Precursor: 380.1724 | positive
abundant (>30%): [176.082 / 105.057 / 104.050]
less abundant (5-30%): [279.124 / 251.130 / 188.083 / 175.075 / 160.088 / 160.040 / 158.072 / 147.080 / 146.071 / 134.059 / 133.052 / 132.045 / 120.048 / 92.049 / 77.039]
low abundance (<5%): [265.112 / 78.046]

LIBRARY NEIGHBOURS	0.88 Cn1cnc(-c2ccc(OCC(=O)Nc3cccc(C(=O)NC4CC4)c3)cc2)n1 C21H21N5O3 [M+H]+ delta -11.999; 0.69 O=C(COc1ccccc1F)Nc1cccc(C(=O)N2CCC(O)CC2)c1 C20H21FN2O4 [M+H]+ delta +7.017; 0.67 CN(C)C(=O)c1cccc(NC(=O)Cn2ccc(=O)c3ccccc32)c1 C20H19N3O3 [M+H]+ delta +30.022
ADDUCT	[M+H]+
NEUTRAL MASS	379.1644
FORMULA	C20H21N5O3
PRECURSOR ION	C20H22N5O3+
FRAGMENTS	188.083 C10H10N3O+, 176.082 C9H10N3O+, 132.045 C8H6NO+, 105.057 C7H7N+, 104.050 C7H6N+
SMILES	CCNC(=O)c1cccc(NC(=O)COc2ccc(-c3ncnn3C)cc2)c1
INSTRUMENT	Bruker timsTOF Pro 2
COLLISION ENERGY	60 eV
CCS	186.6
